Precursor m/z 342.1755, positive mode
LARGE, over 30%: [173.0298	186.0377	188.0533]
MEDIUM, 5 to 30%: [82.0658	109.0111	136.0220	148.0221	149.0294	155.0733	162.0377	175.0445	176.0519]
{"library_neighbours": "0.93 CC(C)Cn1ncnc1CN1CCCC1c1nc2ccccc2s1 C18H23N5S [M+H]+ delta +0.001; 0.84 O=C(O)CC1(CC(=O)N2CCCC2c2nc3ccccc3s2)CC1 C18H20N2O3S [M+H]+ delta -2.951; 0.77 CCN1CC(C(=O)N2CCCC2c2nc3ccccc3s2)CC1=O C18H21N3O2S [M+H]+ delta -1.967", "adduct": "[M+H]+", "neutral_mass": "341.1674", "formula": "C18H23N5S", "groups": "tertiary amine; benzene ring; pyrrolidine; thiazole", "name": "2-{1-[(5-methyl-4-propyl-4H-1,2,4-triazol-3-yl)methyl]pyrrolidin-2-yl}-1,3-benzothiazole", "smiles": "CCCn1c(C)nnc1CN1CCCC1c1nc2ccccc2s1", "instrument": "Bruker timsTOF Pro 2", "collision_energy": "60 eV", "ccs": "182.2"}
